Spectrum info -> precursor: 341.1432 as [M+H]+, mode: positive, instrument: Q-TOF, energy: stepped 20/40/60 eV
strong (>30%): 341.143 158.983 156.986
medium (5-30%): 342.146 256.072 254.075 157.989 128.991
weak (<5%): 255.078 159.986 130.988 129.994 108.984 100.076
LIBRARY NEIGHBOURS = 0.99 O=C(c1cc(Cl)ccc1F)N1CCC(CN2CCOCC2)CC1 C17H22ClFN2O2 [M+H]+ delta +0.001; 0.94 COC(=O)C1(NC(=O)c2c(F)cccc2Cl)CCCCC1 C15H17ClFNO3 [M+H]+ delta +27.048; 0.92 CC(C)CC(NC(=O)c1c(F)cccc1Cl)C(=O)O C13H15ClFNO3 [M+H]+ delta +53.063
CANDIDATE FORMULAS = C17H22ClFN2O2 (+1.6 ppm), C10H24N6O3S2 (+2.3 ppm), C11H22F5N2O2P (+5.9 ppm), C12H22F2N4O3S (-6.3 ppm); 57 CHNOPSFCl formulas within 10 ppm
FORMULA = C17H22ClFN2O2
FRAGMENTS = 254.075 C13H14ClFNO+, 156.986 C7H3ClFO+, 128.991 C6H3ClF+
SMILES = O=C(c1c(F)cccc1Cl)N1CCC(CN2CCOCC2)CC1
